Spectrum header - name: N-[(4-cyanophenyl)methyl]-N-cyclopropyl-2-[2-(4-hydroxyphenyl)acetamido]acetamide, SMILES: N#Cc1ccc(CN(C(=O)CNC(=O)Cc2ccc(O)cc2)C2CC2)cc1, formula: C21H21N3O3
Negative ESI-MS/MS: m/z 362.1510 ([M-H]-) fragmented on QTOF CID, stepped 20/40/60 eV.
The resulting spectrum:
93.035:4 (C6H5O-)
102.036:8 (C7H4N-)
116.051:7 (C8H6N-)
143.061:2 (C9H7N2-)
150.054:3
171.093:21 (C11H11N2-)
190.052:36 (C10H8NO3-)
211.090:3 (C13H11N2O-)
228.114:34 (C13H14N3O-)
362.151:100 (C21H20N3O3-)
Ion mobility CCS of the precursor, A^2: 190.1
